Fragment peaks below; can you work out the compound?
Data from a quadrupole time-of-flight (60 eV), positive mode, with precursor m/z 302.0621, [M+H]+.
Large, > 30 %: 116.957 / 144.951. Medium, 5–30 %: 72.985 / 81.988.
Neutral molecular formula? C13H16ClNO3S. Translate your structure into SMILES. c1csc(Cl)c1C(=O)N1CCCC(CCC(=O)O)C1.
